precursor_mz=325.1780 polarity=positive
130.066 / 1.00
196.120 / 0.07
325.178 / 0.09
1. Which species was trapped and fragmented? [M+H]+
2. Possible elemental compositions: C14H29FN2OS2 (+0.6 ppm), C16H33ClS2 (-1.5 ppm), C17H20N6O (+2.7 ppm), C11H22F2N6O3 (-4.4 ppm); 35 CHNOPSFCl formulas within 10 ppm
3. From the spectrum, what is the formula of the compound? C17H20N6O
4. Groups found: amide; tertiary amine; benzene ring; indole; piperidine
5. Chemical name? 1-{1-[(1H-indol-7-yl)methyl]piperidin-3-yl}-1H-1,2,4-triazole-3-carboxamide
6. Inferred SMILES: NC(=O)c1ncn(C2CCCN(Cc3cccc4cc[nH]c34)C2)n1
7. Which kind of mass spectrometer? Bruker timsTOF Pro 2
8. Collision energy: 20 eV
9. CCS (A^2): 175.5
